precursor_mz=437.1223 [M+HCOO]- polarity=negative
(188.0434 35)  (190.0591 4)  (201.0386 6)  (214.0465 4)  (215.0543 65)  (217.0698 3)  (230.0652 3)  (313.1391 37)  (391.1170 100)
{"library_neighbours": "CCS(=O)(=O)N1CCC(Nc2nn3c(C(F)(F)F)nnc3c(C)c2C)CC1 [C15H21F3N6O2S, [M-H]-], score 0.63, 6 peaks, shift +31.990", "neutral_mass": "392.1242", "formula": "C14H19F3N6O2S", "fragments": "391.1170 C14H18F3N6O2S-; 313.1391 C13H16F3N6-", "groups": "sulfonamide, pyrrolidine, trifluoromethyl", "smiles": "Cc1c(NCC2CCCN2S(C)(=O)=O)nn2c(C(F)(F)F)nnc2c1C", "instrument": "Orbitrap ID-X", "collision_energy": "NCE 15/20/60 merged"}
